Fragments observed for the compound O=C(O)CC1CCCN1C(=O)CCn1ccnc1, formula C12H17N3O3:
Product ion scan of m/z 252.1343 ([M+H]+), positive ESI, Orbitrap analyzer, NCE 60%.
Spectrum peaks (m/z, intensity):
strong (>30%): 70.065 [C4H8N+] 114.055 [C5H8NO2+]
medium (5-30%): 67.054 [C5H7+] 71.049 [C4H7O+]
weak (<5%): 56.013 [C2H2NO+] 69.045 [C3H5N2+] 96.081 [C6H10N+] 184.098
